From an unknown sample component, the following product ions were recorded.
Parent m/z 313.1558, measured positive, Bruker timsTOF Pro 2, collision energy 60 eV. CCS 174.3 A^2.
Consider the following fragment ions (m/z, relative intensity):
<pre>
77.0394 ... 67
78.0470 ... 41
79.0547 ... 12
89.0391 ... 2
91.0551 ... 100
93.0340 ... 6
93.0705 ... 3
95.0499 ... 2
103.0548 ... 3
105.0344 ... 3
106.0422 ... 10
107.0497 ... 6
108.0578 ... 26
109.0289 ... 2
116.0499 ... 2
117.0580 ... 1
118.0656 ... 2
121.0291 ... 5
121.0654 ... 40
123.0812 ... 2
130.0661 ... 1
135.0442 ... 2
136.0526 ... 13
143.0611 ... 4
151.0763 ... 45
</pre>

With [M+H]+ as the ion type, we get M = 313.1558 - 1.0073 = 312.1485.
36 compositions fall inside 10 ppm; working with C18H20N2O3 (+3.6 ppm; RDBE 10).
Interpretation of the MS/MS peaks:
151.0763 C9H11O2+, loss of C9H10N2O
136.0526 C8H8O2+, loss of C10H13N2O
121.0654 C8H9O+, loss of C10H12N2O2
108.0578 C7H8O+, loss of C11H13N2O2
91.0551 C7H7+, loss of C11H14N2O3; benzyl/tropylium
78.0470 C6H6+, loss of C12H15N2O3
77.0394 C6H5+, loss of C12H16N2O3; phenyl
Pretty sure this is COc1cc(CNc2ccc3c(c2)C(=O)NCC3)cc(OC)c1 - formula checks out as C18H20N2O3.
